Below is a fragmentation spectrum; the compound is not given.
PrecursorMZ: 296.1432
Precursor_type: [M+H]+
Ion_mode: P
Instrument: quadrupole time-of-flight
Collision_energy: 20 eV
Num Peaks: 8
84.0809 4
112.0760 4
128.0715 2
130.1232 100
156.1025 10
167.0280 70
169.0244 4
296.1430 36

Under [M+H]+, neutral M equals 296.1432 - 1.0073 = 295.1359 Da.
Considering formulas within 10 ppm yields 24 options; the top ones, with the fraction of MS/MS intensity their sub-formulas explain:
C14H21N3O2S +1.6 ppm, 98%
C13H23ClFNO3 +3.0 ppm, 98%
C12H23FNO4P +3.6 ppm, 98%
C11H19F2N3O4 +5.3 ppm, 62%
C10H21N3O7 -6.9 ppm, 62%
Parsimony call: C14H21N3O2S (+1.6 ppm, RDBE 6) beats C13H23ClFNO3, which covers the fragments equally but needs more heteroatom kinds.
Candidate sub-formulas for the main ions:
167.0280 C7H7N2OS+, loss of C7H15NO
156.1025 C8H14NO2+, loss of C6H8N2S
130.1232 C7H16NO+, loss of C7H6N2OS
112.0760 C6H10NO+, loss of C8H12N2OS
84.0809 C5H10N+, loss of C9H12N2O2S
Identity: N-(4-cyclopropyl-1,3-thiazol-2-yl)-3-(ethoxymethyl)pyrrolidine-1-carboxamide, C14H21N3O2S, structure CCOCC1CCN(C(=O)Nc2nc(C3CC3)cs2)C1.
